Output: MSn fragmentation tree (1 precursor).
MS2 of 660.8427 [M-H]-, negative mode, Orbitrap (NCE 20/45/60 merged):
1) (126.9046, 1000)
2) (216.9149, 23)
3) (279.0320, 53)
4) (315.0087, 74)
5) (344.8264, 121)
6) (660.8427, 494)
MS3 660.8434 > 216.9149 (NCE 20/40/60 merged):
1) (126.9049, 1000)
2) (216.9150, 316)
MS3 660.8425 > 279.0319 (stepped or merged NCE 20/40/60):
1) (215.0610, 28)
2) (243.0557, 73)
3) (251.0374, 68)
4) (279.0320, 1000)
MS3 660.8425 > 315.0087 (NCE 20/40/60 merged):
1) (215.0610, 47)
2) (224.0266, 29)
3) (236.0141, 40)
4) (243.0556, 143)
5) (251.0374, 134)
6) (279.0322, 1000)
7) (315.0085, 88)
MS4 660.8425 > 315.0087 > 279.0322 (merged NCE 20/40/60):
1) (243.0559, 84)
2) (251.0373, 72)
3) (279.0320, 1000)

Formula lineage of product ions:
C22H13Cl2I2N2O2- -(C16H11Cl2IN2O)-> C6H2IO-
C22H13Cl2I2N2O2- -(C6H5ClI2O)-> C16H8ClN2O-
C22H13Cl2I2N2O2- -(C6H4I2O)-> C16H9Cl2N2O- -(ClH)-> C16H8ClN2O-
Question: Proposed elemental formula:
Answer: C22H14Cl2I2N2O2
Question: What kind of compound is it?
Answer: Benzenoids > Benzene and substituted derivatives > Diphenylacetonitriles
Question: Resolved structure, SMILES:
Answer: c1c(I)cc(I)c(O)c1C(=O)Nc1cc(Cl)c(C(C#N)c2ccc(Cl)cc2)cc1C
Question: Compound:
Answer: Closantel
